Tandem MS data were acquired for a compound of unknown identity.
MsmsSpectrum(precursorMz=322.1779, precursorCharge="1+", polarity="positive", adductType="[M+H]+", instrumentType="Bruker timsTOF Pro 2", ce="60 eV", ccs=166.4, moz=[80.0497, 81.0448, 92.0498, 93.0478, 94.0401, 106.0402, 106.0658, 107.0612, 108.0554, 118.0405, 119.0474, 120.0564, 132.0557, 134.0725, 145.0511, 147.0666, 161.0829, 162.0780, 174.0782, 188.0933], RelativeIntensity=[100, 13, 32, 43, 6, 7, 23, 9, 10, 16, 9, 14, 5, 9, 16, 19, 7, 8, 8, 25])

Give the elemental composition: C17H19N7. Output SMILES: c1cnn(-c2cncc(N3CCN(Cc4ccncc4)CC3)n2)c1.
